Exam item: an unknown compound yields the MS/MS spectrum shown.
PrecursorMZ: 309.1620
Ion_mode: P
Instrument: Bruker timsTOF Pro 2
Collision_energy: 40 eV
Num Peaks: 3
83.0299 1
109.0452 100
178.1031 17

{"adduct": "[M+H]+", "neutral_mass": "308.1536", "precursor_ion": "C16H22FN2O3+", "diagnostic_ions": "109.0452 = fluorobenzyl", "formula": "C16H21FN2O3", "rdbe": "7", "groups": "carboxylic acid, amide, tertiary amine, benzene ring, pyrrolidine, aryl fluoride", "smiles": "CN(CCC(=O)O)C(=O)C1CCCN1Cc1ccc(F)cc1", "name": "3-(1-{1-[(4-fluorophenyl)methyl]pyrrolidin-2-yl}-N-methylformamido)propanoic acid"}
